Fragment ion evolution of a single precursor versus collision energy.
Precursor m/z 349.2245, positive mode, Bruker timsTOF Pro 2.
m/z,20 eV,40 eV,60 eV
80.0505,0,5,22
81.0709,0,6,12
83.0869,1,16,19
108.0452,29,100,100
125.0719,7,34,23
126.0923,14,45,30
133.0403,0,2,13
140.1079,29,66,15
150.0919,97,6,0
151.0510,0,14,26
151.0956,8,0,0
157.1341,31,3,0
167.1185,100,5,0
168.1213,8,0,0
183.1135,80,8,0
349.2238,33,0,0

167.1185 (C9H15N2O+) rules the low-energy spectrum, and 108.0452 (C6H6NO+) rules the high-energy one.
Q: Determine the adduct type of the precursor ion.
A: [M+H]+
Q: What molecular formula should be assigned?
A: C18H28N4O3
Q: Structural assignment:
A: CCCOc1ccc(CNC(=O)NC2CCC(C(=O)NC)CC2)cn1
